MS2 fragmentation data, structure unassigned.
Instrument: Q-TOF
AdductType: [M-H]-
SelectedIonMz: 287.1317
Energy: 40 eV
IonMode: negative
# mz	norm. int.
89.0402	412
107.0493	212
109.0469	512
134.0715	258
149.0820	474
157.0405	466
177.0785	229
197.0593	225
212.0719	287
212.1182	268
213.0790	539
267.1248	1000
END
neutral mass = 288.1386
fragments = 267.1248 C15H15N4O-; 213.0790 C11H9N4O-; 212.0719 C11H8N4O-; 177.0785 C8H9N4O-; 149.0820 C7H9N4-; 134.0715 C7H8N3-; 109.0469 C7H6F-; 89.0402 C7H5-
neutral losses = FH (hydrogen fluoride) to 267.1248
formula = C15H17FN4O
rdbe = 9
groups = amide, benzene ring, piperidine, aryl fluoride
smiles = Cc1ccc(C(=O)N2CCCCC2c2nnc[nH]2)c(F)c1
